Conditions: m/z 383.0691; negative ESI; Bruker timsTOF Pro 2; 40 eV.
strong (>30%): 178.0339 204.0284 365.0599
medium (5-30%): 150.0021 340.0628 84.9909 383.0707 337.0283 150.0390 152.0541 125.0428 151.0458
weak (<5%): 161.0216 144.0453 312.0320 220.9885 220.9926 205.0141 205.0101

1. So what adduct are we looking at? [M-H]-
2. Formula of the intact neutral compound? C17H15F3N2O3S
3. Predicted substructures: amide, benzene ring, thiophene, trifluoromethyl
4. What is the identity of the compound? 2-[4-(trifluoromethoxy)benzamido]-4,5,6,7-tetrahydro-1-benzothiophene-3-carboxamide
5. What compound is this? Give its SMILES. NC(=O)c1c(NC(=O)c2ccc(OC(F)(F)F)cc2)sc2c1CCCC2
